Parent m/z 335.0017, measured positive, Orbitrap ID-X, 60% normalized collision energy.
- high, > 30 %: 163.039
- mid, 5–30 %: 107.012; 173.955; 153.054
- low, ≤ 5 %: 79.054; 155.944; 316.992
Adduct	[M+H]+
Neutral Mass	333.9953
Formula	C14H11BrN2O3
Fragments	163.039 C9H7O3+; 107.012 C6H3O2+; 79.054 C6H7+
Smiles	O=C(Nc1ccc(Br)cn1)c1ccc2c(c1)OCCO2
Name	N-(5-bromopyridin-2-yl)-2,3-dihydro-1,4-benzodioxine-6-carboxamide
